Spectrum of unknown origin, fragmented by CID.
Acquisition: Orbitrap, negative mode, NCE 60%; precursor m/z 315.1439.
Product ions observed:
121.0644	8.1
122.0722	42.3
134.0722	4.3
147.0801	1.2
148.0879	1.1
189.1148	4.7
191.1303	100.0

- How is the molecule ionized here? [M-H]-
- Neutral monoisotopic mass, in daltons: 316.1511
- Which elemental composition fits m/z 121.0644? C6H7N3-
- Mass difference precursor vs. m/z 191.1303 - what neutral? C4H3F3O
- Give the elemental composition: C14H19F3N4O
- Identify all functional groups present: amide; piperidine; trifluoromethyl
- SMILES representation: O=C(CCC(F)(F)F)N1CCCC(c2n[nH]c(C3CC3)n2)C1
